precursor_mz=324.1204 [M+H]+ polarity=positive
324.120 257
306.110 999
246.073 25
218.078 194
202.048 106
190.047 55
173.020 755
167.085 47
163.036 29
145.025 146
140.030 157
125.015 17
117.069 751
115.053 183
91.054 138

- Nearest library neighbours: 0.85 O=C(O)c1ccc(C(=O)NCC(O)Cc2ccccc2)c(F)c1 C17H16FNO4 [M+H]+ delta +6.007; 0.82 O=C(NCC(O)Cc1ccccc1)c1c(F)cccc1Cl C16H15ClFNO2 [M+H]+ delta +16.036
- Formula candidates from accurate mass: C17H16F3NO2 (-0.6 ppm), C7H14F5N7O2 (+0.6 ppm), C12H22FN3O2S2 (-1.9 ppm), C12H14FN7O3 (-3.4 ppm); 29 CHNOPSFCl formulas within 5 ppm
- What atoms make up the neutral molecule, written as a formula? C17H16F3NO2
- Assign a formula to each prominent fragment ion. 306.110 C17H15F3NO+, 173.020 C8H4F3O+, 117.069 C9H9+
- What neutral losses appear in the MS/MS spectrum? H2O (water) to 306.110
- Diagnostic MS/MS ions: 91.054 = benzyl/tropylium
- Molecular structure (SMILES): O=C(NCC(O)Cc1ccccc1)c1cccc(C(F)(F)F)c1
- MS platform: Orbitrap ID-X
- Collision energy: NCE 15/20/30/60 merged
